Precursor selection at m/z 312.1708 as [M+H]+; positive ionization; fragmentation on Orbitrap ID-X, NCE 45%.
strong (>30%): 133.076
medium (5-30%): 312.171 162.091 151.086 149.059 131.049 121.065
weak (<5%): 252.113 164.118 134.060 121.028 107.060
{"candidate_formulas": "C9H23FN7O2P (+0.1 ppm), C18H21N3O2 (+0.5 ppm), C15H25ClF3N (+2.4 ppm), C10H25N5O4S (+2.6 ppm), C16H26NO3P (-4.8 ppm); 13 CHNOPSFCl formulas within 5 ppm", "formula": "C18H21N3O2", "fragments": "149.059 C9H9O2+; 133.076 C8H9N2+; 121.065 C8H9O+", "smiles": "c1(C(=O)N(C)C2CN(c3ccccn3)C2)ccccc1OCC"}
